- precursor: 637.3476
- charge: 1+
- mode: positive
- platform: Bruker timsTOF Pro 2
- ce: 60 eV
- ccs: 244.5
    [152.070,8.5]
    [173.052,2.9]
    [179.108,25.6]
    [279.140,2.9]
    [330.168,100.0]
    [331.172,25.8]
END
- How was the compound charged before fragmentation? [2M+Na]+
- Formula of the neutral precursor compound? C17H25NO4
- Rings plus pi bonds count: 6
- Structure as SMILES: COc1cc(C)c(C(C)NC(=O)CC2CCCO2)cc1OC
